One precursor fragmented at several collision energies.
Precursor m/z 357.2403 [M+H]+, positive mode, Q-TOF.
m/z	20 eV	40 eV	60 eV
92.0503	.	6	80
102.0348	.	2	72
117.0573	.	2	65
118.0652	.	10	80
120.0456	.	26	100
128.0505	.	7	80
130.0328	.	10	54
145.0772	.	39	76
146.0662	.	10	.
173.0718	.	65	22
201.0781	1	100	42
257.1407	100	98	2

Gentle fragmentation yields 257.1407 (C14H17N4O+) as the main ion, while stronger fragmentation makes 120.0456 (C7H6NO+) the main ion.
FRAGMENTS	257.1407 C14H17N4O+; 201.0781 C10H9N4O+; 173.0718 C10H9N2O+; 145.0772 C9H9N2+; 128.0505 C9H6N+; 120.0456 C7H6NO+; 118.0652 C8H8N+; 117.0573 C8H7N+
FORMULA	C19H28N6O
SMILES	CN1CCN(C(=O)c2ccc(NCc3cn(C(C)(C)C)nn3)cc2)CC1
